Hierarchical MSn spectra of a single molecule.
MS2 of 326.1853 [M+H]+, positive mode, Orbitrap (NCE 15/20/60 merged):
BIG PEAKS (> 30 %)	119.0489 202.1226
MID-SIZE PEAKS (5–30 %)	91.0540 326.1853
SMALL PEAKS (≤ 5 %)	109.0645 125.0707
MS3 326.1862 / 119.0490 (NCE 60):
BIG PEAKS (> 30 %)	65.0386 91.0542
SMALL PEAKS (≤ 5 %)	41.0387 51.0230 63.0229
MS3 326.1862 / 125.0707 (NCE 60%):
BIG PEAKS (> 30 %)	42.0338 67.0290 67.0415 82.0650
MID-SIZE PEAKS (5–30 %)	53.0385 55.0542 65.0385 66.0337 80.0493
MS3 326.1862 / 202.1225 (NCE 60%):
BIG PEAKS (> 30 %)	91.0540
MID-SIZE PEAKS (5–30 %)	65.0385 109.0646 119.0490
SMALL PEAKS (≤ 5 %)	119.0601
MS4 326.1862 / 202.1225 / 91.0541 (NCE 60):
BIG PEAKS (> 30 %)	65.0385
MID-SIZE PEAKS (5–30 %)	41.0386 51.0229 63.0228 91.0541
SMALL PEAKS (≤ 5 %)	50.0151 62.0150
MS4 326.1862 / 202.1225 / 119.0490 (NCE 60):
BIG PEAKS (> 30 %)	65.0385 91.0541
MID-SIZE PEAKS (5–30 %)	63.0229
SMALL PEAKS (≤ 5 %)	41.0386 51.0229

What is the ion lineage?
C19H24N3O2+, minus C11H17N3O gives C8H7O+
C19H24N3O2+, minus C13H15NO gives C6H9N2O+
C19H24N3O2+, minus C6H8N2O gives C13H16NO+, minus C6H9NO gives C7H7+
C19H24N3O2+, minus C6H8N2O gives C13H16NO+, minus C5H9N gives C8H7O+
Deduce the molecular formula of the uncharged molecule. C19H23N3O2
Top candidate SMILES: Cc1cc(C)nc(OC2CCCN(C(=O)c3ccccc3C)C2)n1
